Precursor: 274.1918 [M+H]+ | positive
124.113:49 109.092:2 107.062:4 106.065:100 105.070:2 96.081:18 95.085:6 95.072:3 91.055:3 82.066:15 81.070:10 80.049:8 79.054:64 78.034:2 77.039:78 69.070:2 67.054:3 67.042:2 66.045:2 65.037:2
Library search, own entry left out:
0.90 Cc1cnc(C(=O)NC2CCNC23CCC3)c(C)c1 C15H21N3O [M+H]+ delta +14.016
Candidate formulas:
C16H23N3O (+1.5 ppm), C14H28NO2P (-4.5 ppm), C9H20FN9 (+7.2 ppm); 6 CHNOPSFCl formulas within 10 ppm
Give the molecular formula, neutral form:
C16H23N3O
Fragment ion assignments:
124.113 C8H14N+; 106.065 C7H8N+; 96.081 C6H10N+; 82.066 C5H8N+; 81.070 C6H9+; 80.049 C5H6N+; 79.054 C6H7+; 77.039 C6H5+
In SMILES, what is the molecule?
Cc1cnc(C(=O)NC2CCC3(CC2)CC3N)cc1C
Which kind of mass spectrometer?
Bruker timsTOF Pro 2
Collision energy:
60 eV
Collision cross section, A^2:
168.0
